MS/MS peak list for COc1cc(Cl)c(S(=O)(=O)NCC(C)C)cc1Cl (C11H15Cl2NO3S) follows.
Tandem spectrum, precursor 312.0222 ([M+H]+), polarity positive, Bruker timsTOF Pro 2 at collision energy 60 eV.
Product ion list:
tall (30-100%):
74.0154 / 75.0230 / 77.0388 / 96.9842 / 111.0000 / 112.0079 / 112.9791 / 159.9485
medium (5-30%):
84.9840 / 108.9844 / 131.9536 / 140.9740
